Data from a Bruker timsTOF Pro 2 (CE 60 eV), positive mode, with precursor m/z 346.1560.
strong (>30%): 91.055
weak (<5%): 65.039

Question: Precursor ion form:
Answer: [M+H]+
Question: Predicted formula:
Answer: C21H19N3O2
Question: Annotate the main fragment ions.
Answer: 91.055 C7H7+, 65.039 C5H5+
Question: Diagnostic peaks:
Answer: 91.055 = benzyl/tropylium
Question: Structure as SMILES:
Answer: N#Cc1cccc(CN2C(=O)C3CN(Cc4ccccc4)CC3C2=O)c1
